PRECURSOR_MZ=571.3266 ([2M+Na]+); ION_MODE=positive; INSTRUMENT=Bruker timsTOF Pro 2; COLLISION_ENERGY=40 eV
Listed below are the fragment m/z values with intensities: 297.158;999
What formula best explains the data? C16H22N2O2
Major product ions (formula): 297.158 C16H22N2NaO2+
